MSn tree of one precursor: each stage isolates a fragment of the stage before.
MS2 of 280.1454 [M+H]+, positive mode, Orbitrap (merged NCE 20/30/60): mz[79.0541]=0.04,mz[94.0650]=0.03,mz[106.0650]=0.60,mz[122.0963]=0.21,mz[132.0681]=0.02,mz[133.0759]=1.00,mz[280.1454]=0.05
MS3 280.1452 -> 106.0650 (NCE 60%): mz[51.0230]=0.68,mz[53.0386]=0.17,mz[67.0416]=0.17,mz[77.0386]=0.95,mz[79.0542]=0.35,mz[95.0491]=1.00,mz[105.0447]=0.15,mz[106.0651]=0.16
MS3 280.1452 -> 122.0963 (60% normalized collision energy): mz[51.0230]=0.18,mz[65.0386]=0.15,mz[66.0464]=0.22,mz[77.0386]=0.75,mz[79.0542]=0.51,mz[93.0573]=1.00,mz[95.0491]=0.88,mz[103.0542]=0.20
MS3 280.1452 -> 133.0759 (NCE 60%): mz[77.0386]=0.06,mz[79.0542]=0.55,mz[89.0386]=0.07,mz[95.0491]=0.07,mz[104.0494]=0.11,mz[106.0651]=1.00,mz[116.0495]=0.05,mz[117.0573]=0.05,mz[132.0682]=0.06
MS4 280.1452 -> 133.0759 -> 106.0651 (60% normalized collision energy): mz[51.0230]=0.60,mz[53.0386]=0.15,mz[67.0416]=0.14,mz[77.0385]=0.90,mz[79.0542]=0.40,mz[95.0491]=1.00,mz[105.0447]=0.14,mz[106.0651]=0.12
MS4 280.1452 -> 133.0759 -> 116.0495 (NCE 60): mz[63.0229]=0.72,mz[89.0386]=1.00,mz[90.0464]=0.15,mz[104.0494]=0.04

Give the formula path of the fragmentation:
C17H18N3O+ -(C10H10N2O)-> C7H8N+
C17H18N3O+ -(C9H6N2O)-> C8H12N+
C17H18N3O+ -(C9H9NO)-> C8H9N2+ -(CHN)-> C7H8N+
C17H18N3O+ -(C9H9NO)-> C8H9N2+ -(H3N)-> C8H6N+
Suggest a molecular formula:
C17H17N3O
Elucidated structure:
CCc1ccc(NC(=O)Nc2c[nH]c3ccccc23)cc1
